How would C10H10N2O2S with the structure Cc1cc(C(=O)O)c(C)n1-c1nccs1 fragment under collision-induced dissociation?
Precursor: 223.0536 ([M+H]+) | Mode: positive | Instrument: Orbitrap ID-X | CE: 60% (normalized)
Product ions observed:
peaks <- data.frame(mz_values = c(58.995, 67.054, 86.006, 94.065, 95.049, 123.014, 163.033, 164.040),
  intensity_values = c(0.12, 0.11, 0.23, 1.00, 0.10, 0.07, 0.21, 0.08),
  ion = c(NA, NA, "C3H4NS+", "C6H8N+", NA, NA, "C8H7N2S+", "C8H8N2S+"))
